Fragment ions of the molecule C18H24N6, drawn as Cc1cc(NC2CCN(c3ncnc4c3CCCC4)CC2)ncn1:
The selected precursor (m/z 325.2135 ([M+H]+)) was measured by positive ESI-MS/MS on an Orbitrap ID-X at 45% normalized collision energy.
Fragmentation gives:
162.1023 | 100 C9H12N3+ / 216.1494 | 41 C13H18N3+
325.2129 | 12 C18H25N6+ / 110.0710 | 5 C5H8N3+
176.1179 | 3 C10H14N3+ / 188.1178 | 3 C11H14N3+
